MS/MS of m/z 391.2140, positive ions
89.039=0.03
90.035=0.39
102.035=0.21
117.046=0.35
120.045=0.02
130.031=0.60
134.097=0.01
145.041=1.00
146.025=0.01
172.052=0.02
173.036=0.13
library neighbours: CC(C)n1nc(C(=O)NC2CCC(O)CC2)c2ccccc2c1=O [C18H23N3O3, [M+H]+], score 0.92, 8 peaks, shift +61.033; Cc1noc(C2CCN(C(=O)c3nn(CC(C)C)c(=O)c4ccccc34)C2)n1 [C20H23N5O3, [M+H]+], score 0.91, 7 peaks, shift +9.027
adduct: [M+H]+
formula: C23H26N4O2
groups: amide; aniline nitrogen; benzene ring; piperazine
smiles: Cc1ccccc1N1CCN(C(=O)c2nn(C(C)C)c(=O)c3ccccc23)CC1
instrument: Bruker timsTOF Pro 2
collision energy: 60 eV
ccs: 200.2
